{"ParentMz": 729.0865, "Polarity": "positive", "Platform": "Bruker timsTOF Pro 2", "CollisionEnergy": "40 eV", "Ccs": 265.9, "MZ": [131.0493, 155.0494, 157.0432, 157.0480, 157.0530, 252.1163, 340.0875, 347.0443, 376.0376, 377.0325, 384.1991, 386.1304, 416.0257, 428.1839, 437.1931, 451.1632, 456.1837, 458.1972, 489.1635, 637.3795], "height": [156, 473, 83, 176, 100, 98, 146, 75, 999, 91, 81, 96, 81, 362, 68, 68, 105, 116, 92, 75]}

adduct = [2M+Na]+
formula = C16H16ClNO4S
smiles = O=S(=O)(NC1CCOC1)c1ccc(Oc2ccccc2Cl)cc1
name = 4-(2-chlorophenoxy)-N-(oxolan-3-yl)benzene-1-sulfonamide
